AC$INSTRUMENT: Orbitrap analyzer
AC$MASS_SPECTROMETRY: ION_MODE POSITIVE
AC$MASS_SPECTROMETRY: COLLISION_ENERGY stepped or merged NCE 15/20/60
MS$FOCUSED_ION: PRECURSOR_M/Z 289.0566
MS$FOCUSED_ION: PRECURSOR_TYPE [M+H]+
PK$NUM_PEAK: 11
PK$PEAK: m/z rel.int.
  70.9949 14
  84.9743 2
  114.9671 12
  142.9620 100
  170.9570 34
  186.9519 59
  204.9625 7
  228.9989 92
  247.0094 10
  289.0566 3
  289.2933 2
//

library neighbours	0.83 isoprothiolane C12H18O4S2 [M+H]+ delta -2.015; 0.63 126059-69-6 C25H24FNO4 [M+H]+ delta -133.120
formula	C12H16O4S2
precursor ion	C12H17O4S2+
rdbe	5
class	Carboxylic acids and derivatives / Dicarboxylic acids and derivatives
groups	ester; thioether
smiles	CC(C)OC(=O)C(C(=O)OC(C)C)=C1SC=CS1
name	malotilate
